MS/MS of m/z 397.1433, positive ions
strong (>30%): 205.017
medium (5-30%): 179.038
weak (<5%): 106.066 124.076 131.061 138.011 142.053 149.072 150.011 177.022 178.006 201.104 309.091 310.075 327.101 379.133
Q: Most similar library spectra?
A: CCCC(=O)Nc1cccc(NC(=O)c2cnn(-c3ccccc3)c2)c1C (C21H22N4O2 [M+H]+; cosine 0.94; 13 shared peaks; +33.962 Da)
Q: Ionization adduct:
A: [M+H]+
Q: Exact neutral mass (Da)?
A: 396.1353
Q: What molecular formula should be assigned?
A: C21H21ClN4O2
Q: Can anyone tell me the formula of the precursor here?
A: C21H22ClN4O2+
Q: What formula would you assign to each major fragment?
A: 327.101 C17H16ClN4O+; 309.091 C17H14ClN4+; 205.017 C10H6ClN2O+; 179.038 C9H8ClN2+; 149.072 C8H9N2O+
Q: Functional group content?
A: amide, benzene ring, pyrazole, aryl chloride
Q: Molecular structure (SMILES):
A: CCCC(=O)Nc1cccc(NC(=O)c2cnn(-c3ccccc3Cl)c2)c1C
Q: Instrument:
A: Bruker timsTOF Pro 2
Q: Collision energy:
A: 40 eV
Q: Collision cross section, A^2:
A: 208.8
